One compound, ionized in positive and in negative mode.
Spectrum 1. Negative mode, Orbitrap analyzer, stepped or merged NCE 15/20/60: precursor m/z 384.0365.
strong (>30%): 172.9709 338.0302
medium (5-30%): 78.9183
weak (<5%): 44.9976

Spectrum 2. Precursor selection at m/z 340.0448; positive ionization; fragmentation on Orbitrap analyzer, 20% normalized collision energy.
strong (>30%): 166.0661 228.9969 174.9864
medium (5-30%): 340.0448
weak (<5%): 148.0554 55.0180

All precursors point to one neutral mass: 339.0383 from 384.0365 as [M+HCOO]-, 339.0375 from 340.0448 as [M+H]+.
1. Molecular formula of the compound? C14H15BrFN3O
2. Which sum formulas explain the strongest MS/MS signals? from the [M+HCOO]- precursor, 338.0302 C14H14BrFN3O-; 78.9183 Br-
3. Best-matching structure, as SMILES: n1(CCC(=O)Nc2ccc(F)cc2)nc(C)c(Br)c1C
